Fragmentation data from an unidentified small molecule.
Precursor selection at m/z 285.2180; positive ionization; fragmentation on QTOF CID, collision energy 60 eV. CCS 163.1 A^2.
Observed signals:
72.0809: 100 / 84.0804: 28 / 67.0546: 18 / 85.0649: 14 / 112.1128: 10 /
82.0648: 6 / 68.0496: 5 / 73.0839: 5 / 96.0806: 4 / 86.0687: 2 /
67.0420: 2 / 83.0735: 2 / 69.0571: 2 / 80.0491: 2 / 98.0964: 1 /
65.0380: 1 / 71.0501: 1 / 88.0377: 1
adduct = [M+H]+
neutral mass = 284.2100
precursor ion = C15H29N2O3+
fragments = 112.1128 C7H14N+, 85.0649 C5H9O+, 84.0804 C5H10N+, 72.0809 C4H10N+, 67.0546 C5H7+
formula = C15H28N2O3
rdbe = 3
groups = amide; tertiary amine; pyrrolidine
smiles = CCN(C)CC1CCN(C(=O)COCC2CCCO2)C1
